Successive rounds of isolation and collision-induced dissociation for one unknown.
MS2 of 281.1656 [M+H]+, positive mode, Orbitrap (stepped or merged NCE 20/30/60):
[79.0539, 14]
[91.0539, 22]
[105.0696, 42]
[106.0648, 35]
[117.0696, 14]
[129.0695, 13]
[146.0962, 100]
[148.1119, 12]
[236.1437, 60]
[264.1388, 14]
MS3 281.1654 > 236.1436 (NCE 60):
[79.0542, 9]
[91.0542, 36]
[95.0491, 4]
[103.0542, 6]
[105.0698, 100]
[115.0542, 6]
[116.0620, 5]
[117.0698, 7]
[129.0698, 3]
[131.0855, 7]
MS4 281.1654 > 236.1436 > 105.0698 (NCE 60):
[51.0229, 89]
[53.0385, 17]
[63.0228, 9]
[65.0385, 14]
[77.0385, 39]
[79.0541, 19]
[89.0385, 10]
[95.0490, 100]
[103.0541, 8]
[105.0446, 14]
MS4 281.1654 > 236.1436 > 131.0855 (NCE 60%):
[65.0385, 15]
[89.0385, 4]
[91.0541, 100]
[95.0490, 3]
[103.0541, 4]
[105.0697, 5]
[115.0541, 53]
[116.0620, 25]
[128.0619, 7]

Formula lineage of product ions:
C18H21N2O+ -(CH3NO)-> C17H18N+ -(C9H9N)-> C8H9+
C18H21N2O+ -(CH3NO)-> C17H18N+ -(C7H7N)-> C10H11+
FORMULA: C18H20N2O
SMILES: C1Cc2ccccc2CN(C(=O)C(N)c2ccccc2)C1
